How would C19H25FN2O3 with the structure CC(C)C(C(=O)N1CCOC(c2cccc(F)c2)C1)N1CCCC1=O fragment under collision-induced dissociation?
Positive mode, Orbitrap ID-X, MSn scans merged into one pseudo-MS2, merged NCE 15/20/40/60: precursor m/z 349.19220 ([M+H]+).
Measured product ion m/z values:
m/z  Rel. Int.
140.10691  100
168.10207  69
69.03341  23
86.05991  19
98.05992  10
41.03862  8
55.05420  8
72.08067  7
